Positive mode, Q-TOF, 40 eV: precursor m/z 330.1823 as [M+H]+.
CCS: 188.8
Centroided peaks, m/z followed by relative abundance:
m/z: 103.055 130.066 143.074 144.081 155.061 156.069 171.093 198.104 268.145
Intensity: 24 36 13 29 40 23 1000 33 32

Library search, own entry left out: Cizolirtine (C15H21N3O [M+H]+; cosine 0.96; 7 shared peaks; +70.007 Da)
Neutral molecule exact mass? 329.1739
Formula: C18H23N3O3
Give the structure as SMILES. COC1(C(=O)NCc2cccc(-c3cnn(C)c3)c2)CCOCC1
